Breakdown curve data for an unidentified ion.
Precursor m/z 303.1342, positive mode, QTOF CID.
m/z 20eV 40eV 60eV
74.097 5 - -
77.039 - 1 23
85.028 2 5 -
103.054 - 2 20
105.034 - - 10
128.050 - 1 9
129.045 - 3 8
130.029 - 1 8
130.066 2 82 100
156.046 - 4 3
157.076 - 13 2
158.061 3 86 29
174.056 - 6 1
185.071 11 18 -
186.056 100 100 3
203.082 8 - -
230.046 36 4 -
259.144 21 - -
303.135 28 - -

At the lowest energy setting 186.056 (C11H8NO2+) is the base peak; at the highest, 130.066 (C9H8N+) is.
Adduct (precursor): [M+H]+. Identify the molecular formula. C16H18N2O4. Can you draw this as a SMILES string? c1ccc2c(c1)C(=O)N(CC(C)C)C1(C(=O)O)CCC(=O)N21. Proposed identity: 4-(2-methylpropyl)-1,5-dioxo-1H,2H,3H,3aH,4H,5H-pyrrolo[1,2-a]quinazoline-3a-carboxylic acid.
